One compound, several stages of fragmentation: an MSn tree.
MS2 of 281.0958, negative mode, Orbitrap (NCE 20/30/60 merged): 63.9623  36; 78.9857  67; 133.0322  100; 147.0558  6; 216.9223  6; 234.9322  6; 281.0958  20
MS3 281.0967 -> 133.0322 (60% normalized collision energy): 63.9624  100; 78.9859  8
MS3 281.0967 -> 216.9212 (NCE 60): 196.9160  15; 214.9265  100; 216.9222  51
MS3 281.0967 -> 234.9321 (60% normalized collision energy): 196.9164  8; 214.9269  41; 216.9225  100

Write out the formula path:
C13H17N2O3S- -(C8H8N2O)-> C5H9O2S-
Adduct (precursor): [M-H]-
Give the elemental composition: C13H18N2O3S
Structure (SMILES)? CC(NC(=O)C1(S(C)(=O)=O)CCC1)c1cccnc1
